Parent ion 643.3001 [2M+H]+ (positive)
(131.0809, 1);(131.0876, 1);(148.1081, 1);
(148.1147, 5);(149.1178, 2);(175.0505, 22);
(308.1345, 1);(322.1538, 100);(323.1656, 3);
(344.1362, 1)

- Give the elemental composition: C19H19N3O2
- Ion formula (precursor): C38H39N6O4+
- Formula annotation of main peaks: 322.1538 C19H20N3O2+; 175.0505 C9H7N2O2+
- Annotation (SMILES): Cc1ccn(CC(=O)NCC2(c3ccccc3)CC2)c(=O)c1C#N
- MS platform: Bruker timsTOF Pro 2
- Energy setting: 20 eV
- Collision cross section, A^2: 241.5
